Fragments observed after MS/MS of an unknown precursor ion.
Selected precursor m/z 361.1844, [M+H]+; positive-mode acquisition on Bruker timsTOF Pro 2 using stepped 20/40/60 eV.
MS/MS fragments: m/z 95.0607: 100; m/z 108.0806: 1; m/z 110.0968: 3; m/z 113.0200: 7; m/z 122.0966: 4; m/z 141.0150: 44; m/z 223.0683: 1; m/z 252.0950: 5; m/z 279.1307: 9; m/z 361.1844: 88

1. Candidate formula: C19H22F2N4O
2. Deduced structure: Cn1ccnc1CN(C(=O)c1ccc(F)cc1F)C1CC12CCNCC2
